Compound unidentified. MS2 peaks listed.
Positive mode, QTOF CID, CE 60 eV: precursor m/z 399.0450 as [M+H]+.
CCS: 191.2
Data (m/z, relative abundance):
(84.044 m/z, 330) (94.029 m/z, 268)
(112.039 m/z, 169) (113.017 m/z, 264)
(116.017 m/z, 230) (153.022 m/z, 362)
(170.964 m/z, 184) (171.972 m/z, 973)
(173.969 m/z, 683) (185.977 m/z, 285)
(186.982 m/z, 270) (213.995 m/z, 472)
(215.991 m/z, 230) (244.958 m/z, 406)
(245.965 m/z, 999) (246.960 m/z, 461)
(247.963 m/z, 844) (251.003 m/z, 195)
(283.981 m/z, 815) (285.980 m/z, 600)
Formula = C16H16Cl2N4O2S
Groups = imide; thioether; benzene ring; aryl chloride
Smiles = CC(C)n1c(SC2CCC(=O)NC2=O)nnc1-c1ccc(Cl)cc1Cl
